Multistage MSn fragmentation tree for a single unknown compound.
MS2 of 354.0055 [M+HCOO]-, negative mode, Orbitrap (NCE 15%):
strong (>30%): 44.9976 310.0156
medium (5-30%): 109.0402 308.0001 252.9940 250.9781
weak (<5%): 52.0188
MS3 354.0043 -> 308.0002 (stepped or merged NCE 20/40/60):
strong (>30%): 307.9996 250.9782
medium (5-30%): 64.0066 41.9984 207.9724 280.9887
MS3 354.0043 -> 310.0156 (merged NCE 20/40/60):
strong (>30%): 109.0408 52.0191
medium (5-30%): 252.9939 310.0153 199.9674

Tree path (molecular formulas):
C14H10Cl2N3O4- -(CH2O2)-> C13H8Cl2N3O2-
C14H10Cl2N3O4- -(CO2)-> C13H10Cl2N3O2-
1. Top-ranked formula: C13H9Cl2N3O2
2. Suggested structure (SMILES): Cn1c(=O)c(C#N)cn(Cc2ccc(Cl)c(Cl)c2)c1=O
